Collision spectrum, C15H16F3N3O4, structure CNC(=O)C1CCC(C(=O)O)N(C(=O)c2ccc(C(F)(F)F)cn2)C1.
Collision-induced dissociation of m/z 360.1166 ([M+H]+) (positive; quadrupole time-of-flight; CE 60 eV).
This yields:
moz:80.050 rel:38
moz:82.065 rel:35
moz:96.081 rel:55
moz:124.077 rel:114
moz:126.016 rel:100
moz:146.022 rel:1000
moz:164.033 rel:65
Ion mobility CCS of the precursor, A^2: 175.4
